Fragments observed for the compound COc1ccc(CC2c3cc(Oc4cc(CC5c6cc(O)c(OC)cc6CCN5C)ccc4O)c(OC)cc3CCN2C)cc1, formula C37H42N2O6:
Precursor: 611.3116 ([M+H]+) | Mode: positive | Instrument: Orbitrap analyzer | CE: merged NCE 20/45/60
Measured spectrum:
121.0644/14 C8H9O+
135.0801/4 C9H11O+
143.0489/6 C10H7O+
162.0911/2 C10H12NO+
174.0914/2 C11H12NO+
175.0753/4 C11H11O2+
176.1069/9 C11H14NO+
177.0784/16 C10H11NO2+
192.1018/100 C11H14NO2+
251.1067/3 C17H15O2+
254.1304/2 C17H18O2+
266.1302/4 C18H18O2+
283.1209/2
475.2264/2
611.3109/10 C37H43N2O6+
